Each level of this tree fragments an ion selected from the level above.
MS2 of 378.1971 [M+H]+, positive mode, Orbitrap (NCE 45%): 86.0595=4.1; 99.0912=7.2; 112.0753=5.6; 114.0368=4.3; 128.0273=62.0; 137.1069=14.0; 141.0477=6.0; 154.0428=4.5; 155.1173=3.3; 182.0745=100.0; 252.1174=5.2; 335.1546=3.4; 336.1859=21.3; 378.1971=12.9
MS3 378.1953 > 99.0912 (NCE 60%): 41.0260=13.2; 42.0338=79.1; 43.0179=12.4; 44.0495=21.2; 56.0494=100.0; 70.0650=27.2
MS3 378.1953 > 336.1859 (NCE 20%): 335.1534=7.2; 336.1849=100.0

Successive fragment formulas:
C18H28N5O2S+ -(C13H17N3O2S)-> C5H11N2+
C18H28N5O2S+ -(C2H2O)-> C16H26N5OS+
FORMULA: C18H27N5O2S
SMILES: CC(=O)N1CCN(CC#CCOC2CCN(c3nc(C)ns3)CC2)CC1
